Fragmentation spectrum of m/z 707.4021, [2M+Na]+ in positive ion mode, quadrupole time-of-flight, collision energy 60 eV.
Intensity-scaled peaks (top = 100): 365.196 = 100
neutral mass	342.2056
formula	C19H26N4O2
smiles	COCCn1ccc(NC(=O)C2CN(Cc3ccccc3)CC2C)n1
